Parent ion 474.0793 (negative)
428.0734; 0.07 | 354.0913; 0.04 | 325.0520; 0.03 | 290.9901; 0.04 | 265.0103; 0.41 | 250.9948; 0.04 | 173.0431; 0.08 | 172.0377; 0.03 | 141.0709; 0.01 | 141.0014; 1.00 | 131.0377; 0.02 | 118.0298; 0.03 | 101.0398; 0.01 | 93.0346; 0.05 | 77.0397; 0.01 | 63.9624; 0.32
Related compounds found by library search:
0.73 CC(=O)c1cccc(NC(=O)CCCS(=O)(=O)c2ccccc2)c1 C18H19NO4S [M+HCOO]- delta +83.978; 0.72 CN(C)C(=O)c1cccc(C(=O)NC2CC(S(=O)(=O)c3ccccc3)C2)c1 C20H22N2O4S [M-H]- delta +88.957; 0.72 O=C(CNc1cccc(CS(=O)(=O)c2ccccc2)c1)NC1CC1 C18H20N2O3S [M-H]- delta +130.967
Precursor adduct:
[M+HCOO]-
Possible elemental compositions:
C14H20N7O3PS2 (+1.0 ppm), C20H19N3O4S2 (-1.4 ppm), C13H21F5NO5PS (+3.0 ppm), C12H18ClF2N7O4S (+3.1 ppm), C15H14F3N7O3S (-4.7 ppm); 129 CHNOPSFCl formulas within 5 ppm
Which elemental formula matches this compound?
C20H19N3O4S2
Write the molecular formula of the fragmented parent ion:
C21H20N3O6S2-
Label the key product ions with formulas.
428.0734 C20H18N3O4S2-, 265.0103 C11H9N2O2S2-, 141.0014 C6H5O2S-, 93.0346 C6H5O-, 63.9624 O2S-
Compound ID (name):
2-{[6-(BENZENESULFONYL)PYRIDAZIN-3-YL]SULFANYL}-N-(4-ETHOXYPHENYL)ACETAMIDE
Suggested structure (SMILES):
CCOc1ccc(NC(=O)CSc2ccc(S(=O)(=O)c3ccccc3)nn2)cc1
Instrument:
Orbitrap ID-X, MSn scans merged into one pseudo-MS2
Energy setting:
merged NCE 15/20/40/60
